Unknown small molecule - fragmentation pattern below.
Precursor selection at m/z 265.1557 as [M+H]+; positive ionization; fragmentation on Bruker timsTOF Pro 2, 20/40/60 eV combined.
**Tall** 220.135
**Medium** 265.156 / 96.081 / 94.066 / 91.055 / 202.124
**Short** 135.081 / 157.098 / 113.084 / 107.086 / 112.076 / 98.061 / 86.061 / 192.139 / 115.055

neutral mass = 264.1474
precursor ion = C14H21N2O3+
fragments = 220.135 C13H18NO2+; 96.081 C6H10N+; 94.066 C6H8N+
neutral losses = CH3NO (formamide (or NH3 + CO)) to 220.135
formula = C14H20N2O3
rdbe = 6
groups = amide, alcohol, tertiary amine, benzene ring, pyrrolidine
smiles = c1cc(C)ccc1OCCN1CC(O)CC1C(N)=O
